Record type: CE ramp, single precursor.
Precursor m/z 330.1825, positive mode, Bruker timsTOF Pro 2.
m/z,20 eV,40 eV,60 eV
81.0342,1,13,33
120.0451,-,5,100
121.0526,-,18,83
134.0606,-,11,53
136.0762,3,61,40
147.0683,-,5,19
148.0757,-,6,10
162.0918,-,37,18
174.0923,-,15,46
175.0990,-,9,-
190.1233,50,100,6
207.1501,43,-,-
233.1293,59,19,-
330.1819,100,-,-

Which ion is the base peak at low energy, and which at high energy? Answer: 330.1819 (C18H24N3O3+) and 120.0451 (C7H6NO+), respectively.
Q: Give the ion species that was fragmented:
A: [M+H]+
Q: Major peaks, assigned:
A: 233.1293 C13H17N2O2+, 207.1501 C12H19N2O+, 190.1233 C12H16NO+, 174.0923 C11H12NO+, 162.0918 C10H12NO+, 147.0683 C9H9NO+, 136.0762 C8H10NO+, 134.0606 C8H8NO+
Q: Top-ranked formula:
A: C18H23N3O3
Q: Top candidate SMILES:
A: C1CN(c2ccccc2OC)CCC1NC(=O)NCc1ccco1
